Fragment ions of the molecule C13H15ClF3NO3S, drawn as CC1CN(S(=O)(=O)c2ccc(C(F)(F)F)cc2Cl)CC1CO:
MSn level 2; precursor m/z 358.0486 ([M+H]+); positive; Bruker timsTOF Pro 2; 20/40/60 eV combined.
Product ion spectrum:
moz = [69.0702, 79.0551, 80.0498, 81.0576, 82.0653, 96.0816, 100.0766, 143.0115, 144.0188, 178.9877, 206.9941, 226.9541, 242.9493, 340.0385, 358.0497]
abundance = [5, 3, 5, 6, 12, 32, 3, 3, 7, 96, 16, 3, 12, 100, 47]
